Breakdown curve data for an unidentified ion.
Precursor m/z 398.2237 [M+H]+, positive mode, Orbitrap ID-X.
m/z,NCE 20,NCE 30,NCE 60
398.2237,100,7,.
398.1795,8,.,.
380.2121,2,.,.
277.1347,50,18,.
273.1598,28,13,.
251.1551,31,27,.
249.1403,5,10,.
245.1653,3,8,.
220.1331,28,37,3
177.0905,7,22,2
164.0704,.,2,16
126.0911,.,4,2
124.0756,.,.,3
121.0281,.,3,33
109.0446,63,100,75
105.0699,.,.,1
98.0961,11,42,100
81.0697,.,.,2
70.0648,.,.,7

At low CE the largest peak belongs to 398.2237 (C23H29FN3O2+); by high CE, 98.0961 (C6H12N+) is largest.
{"fragments": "277.1347 C15H18FN2O2+, 273.1598 C16H21N2O2+, 251.1551 C14H20FN2O+, 164.0704 C9H10NO2+, 109.0446 C7H6F+, 98.0961 C6H12N+", "formula": "C23H28FN3O2", "name": "N3-[(4-FLUOROPHENYL)METHYL]-3-METHYL-N1-(2-PHENYLETHYL)PIPERIDINE-1,3-DICARBOXAMIDE", "smiles": "CC1(C(=O)NCc2ccc(F)cc2)CCCN(C(=O)NCCc2ccccc2)C1"}
